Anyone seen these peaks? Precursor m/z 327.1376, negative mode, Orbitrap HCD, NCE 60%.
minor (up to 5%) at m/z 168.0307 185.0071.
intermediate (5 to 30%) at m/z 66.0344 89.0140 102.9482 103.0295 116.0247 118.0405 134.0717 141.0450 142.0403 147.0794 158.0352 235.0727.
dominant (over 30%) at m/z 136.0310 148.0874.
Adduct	[M-H]-
Formula	C16H17FN6O
Smiles	N#Cc1cnc(NCC2CCC(c3nc(C4CC4)n[nH]3)O2)c(F)c1
